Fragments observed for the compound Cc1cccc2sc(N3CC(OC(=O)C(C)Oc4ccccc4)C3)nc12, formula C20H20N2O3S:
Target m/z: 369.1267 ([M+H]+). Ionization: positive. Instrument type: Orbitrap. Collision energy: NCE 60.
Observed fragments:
strong (>30%): 163.0447 176.0526 [C10H10NS+] 203.0636 [C11H11N2S+]
medium (5-30%): 123.0260 150.0369 [C8H8NS+] 164.0401 [C8H8N2S+] 177.0479 [C9H9N2S+] 186.0370 [C11H8NS+] 191.0632 [C10H11N2S+]
weak (<5%): 148.0213 [C8H6NS+] 188.0402 [C10H8N2S+] 189.0479 [C10H9N2S+]
